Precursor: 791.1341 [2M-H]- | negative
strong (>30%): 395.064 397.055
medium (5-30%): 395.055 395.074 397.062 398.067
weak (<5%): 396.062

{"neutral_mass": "396.0711", "formula": "C18H18ClFN2O3S", "instrument": "Bruker timsTOF Pro 2", "collision_energy": "20 eV"}
